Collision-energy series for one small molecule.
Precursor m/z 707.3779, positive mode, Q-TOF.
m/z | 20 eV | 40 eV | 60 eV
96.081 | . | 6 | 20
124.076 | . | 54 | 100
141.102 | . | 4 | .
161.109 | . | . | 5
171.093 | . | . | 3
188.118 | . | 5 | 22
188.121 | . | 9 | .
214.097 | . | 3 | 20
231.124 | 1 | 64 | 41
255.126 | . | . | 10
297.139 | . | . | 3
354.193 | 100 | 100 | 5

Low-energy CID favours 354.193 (C19H24N5O2+), whereas high-energy CID favours 124.076 (C7H10NO+).
Question: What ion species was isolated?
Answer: [2M+H]+
Question: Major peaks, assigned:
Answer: 354.193 C19H24N5O2+, 231.124 C12H15N4O+, 214.097 C12H12N3O+, 188.118 C11H14N3+, 124.076 C7H10NO+, 96.081 C6H10N+
Question: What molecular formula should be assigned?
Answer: C19H23N5O2
Question: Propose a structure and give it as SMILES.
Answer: Cc1ccc(-n2cc(NC(=O)NC3CC(=O)N(C4CC4)C3)cn2)c(C)c1
